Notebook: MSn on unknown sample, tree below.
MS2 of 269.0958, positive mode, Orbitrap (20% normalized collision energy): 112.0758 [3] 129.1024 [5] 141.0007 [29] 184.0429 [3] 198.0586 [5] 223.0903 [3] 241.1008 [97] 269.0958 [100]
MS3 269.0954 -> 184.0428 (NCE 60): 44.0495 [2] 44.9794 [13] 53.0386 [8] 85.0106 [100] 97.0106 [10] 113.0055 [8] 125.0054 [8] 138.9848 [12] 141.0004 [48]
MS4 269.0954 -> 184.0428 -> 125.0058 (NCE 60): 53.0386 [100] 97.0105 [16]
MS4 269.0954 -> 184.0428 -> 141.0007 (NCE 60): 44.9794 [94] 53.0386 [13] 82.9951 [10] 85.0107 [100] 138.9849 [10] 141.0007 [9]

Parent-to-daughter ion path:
C12H17N2O3S+ -(C4H7NO)-> C8H10NO2S+ -(C2H5NO)-> C6H5OS+
C12H17N2O3S+ -(C4H7NO)-> C8H10NO2S+ -(C2H5N)-> C6H5O2S+
ADDUCT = [M+H]+
FORMULA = C12H16N2O3S
NAME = 3-[(2,2-dimethyl-3-oxopiperazin-1-yl)methyl]thiophene-2-carboxylic acid
SMILES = CC1(C)C(=O)NCCN1Cc1ccsc1C(=O)O
